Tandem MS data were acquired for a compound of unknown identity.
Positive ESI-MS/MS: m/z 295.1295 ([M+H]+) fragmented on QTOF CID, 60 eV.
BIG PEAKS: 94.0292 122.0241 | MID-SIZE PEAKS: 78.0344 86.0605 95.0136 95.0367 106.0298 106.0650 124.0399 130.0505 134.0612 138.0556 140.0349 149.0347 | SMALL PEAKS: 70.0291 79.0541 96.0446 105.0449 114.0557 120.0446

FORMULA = C14H18N2O5
SMILES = c1(OC(C)C)ccc(C(=O)N2CCOCC2C(=O)O)cn1
